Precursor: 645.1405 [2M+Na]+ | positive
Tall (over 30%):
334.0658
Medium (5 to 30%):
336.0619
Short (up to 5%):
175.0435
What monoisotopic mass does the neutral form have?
311.0762
What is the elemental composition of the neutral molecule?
C13H17N3O2S2
What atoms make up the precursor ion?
C26H34N6NaO4S4+
MS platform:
Bruker timsTOF Pro 2
Collision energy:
20/40/60 eV combined
CCS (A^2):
246.7
